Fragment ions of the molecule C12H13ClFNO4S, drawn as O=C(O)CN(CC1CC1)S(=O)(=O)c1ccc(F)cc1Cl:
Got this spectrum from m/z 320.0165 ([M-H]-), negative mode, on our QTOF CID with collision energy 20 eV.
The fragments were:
126.0562 [48] 128.9914 [23] 158.9921 [2] 192.9536 [100] 262.0117 [11] 320.0169 [4]
Collision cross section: 165.8
